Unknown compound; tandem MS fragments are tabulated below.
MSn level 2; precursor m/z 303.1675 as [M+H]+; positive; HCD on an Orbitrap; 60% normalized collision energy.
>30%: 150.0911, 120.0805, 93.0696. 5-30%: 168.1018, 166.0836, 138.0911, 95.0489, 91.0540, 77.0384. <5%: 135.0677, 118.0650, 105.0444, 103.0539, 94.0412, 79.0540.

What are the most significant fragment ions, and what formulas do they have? 166.0836 C7H11F3N+, 150.0911 C9H12NO+, 138.0911 C8H12NO+, 120.0805 C8H10N+, 91.0540 C7H7+, 79.0540 C6H7+, 77.0384 C6H5+
The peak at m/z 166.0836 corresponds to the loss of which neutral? C8H11NO
Top-ranked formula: C15H21F3N2O
Proposed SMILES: COc1c(C)cnc(CN2CCC(C(F)(F)F)CC2)c1C
